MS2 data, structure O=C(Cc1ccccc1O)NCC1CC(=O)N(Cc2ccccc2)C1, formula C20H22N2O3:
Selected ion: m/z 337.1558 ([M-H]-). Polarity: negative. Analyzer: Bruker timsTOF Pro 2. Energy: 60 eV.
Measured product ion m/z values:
# DOMINANT, over 30%
107.0496 [C7H7O-]
# INTERMEDIATE, 5 to 30%
133.0295 [C8H5O2-],106.0414 [C7H6O-]
CCS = 199.3
